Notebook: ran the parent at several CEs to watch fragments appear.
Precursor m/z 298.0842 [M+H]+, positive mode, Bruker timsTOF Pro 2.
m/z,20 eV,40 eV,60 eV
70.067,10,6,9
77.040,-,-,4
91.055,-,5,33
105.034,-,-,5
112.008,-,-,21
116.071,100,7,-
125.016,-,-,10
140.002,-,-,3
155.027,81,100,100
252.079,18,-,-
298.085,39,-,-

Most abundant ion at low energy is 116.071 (C5H10NO2+); at high energy it is 155.027 (C8H8ClO+).
Formula: C14H16ClNO4
Smiles: COc1ccc(CC(=O)N2CCCC2C(=O)O)c(Cl)c1
